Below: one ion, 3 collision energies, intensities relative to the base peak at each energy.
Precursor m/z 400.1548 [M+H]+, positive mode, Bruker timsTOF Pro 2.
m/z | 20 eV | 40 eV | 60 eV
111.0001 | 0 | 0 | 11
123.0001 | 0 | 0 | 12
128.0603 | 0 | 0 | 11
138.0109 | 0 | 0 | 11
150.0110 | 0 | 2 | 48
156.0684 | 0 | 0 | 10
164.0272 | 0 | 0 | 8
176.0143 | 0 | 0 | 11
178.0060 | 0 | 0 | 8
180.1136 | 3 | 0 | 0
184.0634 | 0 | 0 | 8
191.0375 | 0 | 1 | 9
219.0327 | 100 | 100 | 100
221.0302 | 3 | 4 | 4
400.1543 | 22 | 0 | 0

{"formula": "C20H22ClN5O2", "smiles": "Cc1cc(CN2CCN(C(=O)c3cn(-c4ccc(Cl)cc4)nc3C)CC2)no1"}
